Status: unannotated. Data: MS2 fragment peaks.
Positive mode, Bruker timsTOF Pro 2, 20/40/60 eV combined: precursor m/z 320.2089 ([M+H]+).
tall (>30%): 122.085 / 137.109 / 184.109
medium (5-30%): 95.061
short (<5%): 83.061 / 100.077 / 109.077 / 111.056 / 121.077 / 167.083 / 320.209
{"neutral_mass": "319.2008", "formula": "C16H25N5O2", "rdbe": "7", "smiles": "Cc1noc(C2CCC(CNCc3c[nH]nc3C(C)(C)C)O2)n1", "name": "[(3-tert-butyl-1H-pyrazol-4-yl)methyl]({[(2R,5S)-5-(3-methyl-1,2,4-oxadiazol-5-yl)oxolan-2-yl]methyl})amine"}
